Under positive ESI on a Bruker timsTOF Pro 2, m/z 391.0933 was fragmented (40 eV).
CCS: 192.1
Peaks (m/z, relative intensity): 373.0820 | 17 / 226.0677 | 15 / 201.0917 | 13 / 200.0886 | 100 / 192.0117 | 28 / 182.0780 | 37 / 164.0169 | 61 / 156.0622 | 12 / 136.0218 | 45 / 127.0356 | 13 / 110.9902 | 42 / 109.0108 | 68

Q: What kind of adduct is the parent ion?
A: [M+H]+
Q: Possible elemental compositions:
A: C13H21ClF6O2S (+1.3 ppm), C19H16F2N2O3S (+2.7 ppm), C12H21F2N2O6PS (+8.8 ppm); 194 CHNOPSFCl formulas within 10 ppm
Q: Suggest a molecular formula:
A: C19H16F2N2O3S
Q: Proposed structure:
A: O=C(Cc1coc(-c2cccs2)n1)N1CCOC(c2ccc(F)cc2F)C1
